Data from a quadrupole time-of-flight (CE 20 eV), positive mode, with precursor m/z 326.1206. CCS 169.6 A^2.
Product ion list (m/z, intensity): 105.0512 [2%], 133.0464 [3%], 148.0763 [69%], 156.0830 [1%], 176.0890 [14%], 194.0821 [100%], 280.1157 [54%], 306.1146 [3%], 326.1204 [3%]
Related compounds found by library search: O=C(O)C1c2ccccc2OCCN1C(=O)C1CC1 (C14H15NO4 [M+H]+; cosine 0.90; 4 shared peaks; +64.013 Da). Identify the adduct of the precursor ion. [M+H]+. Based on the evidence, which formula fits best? C16H17F2NO4. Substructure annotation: carboxylic acid, amide, benzene ring. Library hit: 4-[2-(3,3-difluorocyclobutyl)acetyl]-2,3,4,5-tetrahydro-1,4-benzoxazepine-5-carboxylic acid. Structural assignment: O=C(CC1CC(F)(F)C1)N1CCOc2ccccc2C1C(=O)O.
